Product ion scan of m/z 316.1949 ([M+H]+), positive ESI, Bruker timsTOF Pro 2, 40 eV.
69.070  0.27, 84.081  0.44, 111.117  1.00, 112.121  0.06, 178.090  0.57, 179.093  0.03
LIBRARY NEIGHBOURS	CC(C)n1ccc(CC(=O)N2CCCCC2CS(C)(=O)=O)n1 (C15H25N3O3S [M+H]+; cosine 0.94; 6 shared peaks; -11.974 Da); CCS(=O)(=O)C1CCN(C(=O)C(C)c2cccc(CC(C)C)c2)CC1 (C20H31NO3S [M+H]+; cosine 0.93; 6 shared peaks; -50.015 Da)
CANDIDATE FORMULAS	C16H29NO3S (+2.6 ppm), C14H26FN5S (-5.3 ppm), C13H27F2NO5 (+6.0 ppm), C9H26FN7O2S (+7.5 ppm), C13H25N5O4 (-9.6 ppm); 14 CHNOPSFCl formulas within 10 ppm
FORMULA	C16H29NO3S
FRAGMENTS	178.090 C7H16NO2S+; 111.117 C8H15+; 84.081 C5H10N+; 69.070 C5H9+
GROUPS	amide; sulfone; piperidine
SMILES	O=S(=O)(CC)C1CCN(C(=O)C2(C)CCCCCC2)CC1
NAME	4-(ethanesulfonyl)-1-(1-methylcycloheptanecarbonyl)piperidine
